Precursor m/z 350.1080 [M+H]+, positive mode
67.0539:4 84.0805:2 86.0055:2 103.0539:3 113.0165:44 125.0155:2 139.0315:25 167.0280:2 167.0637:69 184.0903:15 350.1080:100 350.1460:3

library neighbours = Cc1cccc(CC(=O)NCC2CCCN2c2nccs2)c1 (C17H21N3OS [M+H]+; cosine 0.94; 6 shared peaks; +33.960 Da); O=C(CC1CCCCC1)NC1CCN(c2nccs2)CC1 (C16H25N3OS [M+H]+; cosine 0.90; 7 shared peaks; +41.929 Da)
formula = C17H20ClN3OS
precursor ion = C17H21ClN3OS+
fragments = 184.0903 C8H14N3S+, 167.0637 C8H11N2S+, 139.0315 C8H8Cl+, 113.0165 C4H5N2S+, 67.0539 C5H7+
diagnostic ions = 125.0155 = chlorobenzyl
smiles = O=C(CCc1cccc(Cl)c1)NCC1CCCN1c1nccs1
instrument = Orbitrap ID-X
collision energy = merged NCE 20/45/60
